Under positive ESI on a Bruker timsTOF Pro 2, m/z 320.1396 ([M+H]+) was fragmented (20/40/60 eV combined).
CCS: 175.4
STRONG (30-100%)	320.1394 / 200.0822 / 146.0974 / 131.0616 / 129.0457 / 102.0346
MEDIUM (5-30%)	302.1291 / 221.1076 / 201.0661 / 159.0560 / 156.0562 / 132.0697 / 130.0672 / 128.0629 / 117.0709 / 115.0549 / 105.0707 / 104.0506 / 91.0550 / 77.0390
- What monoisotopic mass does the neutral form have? 319.1321
- what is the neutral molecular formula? C19H17N3O2
- Report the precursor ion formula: C19H18N3O2+
- Assign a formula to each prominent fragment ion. 200.0822 C11H10N3O+; 146.0974 C10H12N+; 131.0616 C8H7N2+; 129.0457 C8H5N2+; 117.0709 C9H9+; 104.0506 C7H6N+; 91.0550 C7H7+; 77.0390 C6H5+
- Diagnostic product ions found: 91.0550 = benzyl/tropylium; 77.0390 = phenyl
- Double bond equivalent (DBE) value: 13
- Deduced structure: O=C(c1cnc2ccccc2n1)N1CCOC(c2ccccc2)C1
